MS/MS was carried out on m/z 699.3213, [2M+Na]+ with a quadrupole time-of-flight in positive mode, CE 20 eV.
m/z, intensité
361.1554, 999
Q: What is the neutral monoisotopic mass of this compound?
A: 338.1664
Q: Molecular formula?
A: C17H26N2O3S
Q: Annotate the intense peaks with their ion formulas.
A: 361.1554 C17H26N2NaO3S+
